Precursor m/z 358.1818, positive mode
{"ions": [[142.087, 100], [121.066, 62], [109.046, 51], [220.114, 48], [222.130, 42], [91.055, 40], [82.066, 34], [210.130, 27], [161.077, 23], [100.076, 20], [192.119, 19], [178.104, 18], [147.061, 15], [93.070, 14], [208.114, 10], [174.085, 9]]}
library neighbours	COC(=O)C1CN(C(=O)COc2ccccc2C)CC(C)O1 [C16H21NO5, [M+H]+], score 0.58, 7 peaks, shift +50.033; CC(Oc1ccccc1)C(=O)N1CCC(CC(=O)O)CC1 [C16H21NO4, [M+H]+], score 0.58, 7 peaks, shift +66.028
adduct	[M+H]+
candidate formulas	C21H24FNO3 (+1.4 ppm), C19H23F4NO (+8.2 ppm), C9H21F6N7O (+9.4 ppm); 51 CHNOPSFCl formulas within 10 ppm
formula	C21H24FNO3
precursor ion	C21H25FNO3+
fragments	222.130 C13H17FNO+; 220.114 C13H15FNO+; 210.130 C12H17FNO+; 161.077 C11H10F+; 142.087 C7H12NO2+; 109.046 C7H6F+; 100.076 C5H10NO+; 82.066 C5H8N+
groups	amide; alcohol; benzene ring; pyrrolidine; aryl fluoride
smiles	Cc1cccc(OCC(=O)N2CCC(CO)(Cc3ccc(F)cc3)C2)c1
instrument	Bruker timsTOF Pro 2
collision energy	40 eV
ccs	185.9
